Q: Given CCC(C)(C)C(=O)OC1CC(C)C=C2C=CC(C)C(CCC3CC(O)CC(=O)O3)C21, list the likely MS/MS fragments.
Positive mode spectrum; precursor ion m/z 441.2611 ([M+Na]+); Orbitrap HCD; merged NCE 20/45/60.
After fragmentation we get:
strong (>30%): 325.177 441.261
medium (5-30%): 313.274
weak (<5%): 71.085 131.085 143.085 157.102 159.116 173.132 199.147 225.163
